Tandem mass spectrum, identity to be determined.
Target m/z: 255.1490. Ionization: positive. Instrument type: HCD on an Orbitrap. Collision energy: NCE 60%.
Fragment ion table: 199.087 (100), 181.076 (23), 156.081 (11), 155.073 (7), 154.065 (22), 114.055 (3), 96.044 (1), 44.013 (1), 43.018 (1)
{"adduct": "[M+H]+", "neutral_mass": "254.1419", "precursor_ion": "C16H19N2O+", "fragments": "199.087 C12H11N2O+, 181.076 C12H9N2+, 154.065 C11H8N+", "neutral_losses": "C4H8 (butene) to 199.087", "formula": "C16H18N2O", "rdbe": "9", "groups": "amide, benzene ring, pyridine", "smiles": "CC(C)(C)NC(=O)c1cccc(-c2ccncc2)c1"}
